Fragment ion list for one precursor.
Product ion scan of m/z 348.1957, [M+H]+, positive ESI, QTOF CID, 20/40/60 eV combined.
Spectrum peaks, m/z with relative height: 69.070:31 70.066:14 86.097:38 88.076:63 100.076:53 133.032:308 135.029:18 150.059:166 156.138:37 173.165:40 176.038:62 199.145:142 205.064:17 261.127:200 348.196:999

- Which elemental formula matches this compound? C15H29N3O4S
- In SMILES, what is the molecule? CC(C)C(CNC(=O)NCC1CCS(=O)(=O)C1)N1CCOCC1
